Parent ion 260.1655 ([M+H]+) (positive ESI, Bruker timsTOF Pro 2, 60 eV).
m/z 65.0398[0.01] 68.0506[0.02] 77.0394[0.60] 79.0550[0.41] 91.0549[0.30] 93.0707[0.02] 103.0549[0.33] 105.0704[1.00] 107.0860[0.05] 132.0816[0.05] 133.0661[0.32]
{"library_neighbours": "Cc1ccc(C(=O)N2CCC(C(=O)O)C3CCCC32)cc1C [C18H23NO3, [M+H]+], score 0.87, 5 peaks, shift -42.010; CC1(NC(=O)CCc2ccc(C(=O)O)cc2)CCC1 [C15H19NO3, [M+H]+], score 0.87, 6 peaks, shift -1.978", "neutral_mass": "259.1572", "candidate_formulas": "C13H22FNO3 (-0.6 ppm), C9H21N7S (+1.2 ppm), C16H21NO2 (+3.8 ppm), C6H19F2N7O2 (+5.4 ppm); 8 CHNOPSFCl formulas within 10 ppm", "formula": "C16H21NO2", "precursor_ion": "C16H22NO2+", "smiles": "Cc1ccc(C(=O)N2C3CCC2CC(O)C3)cc1C"}
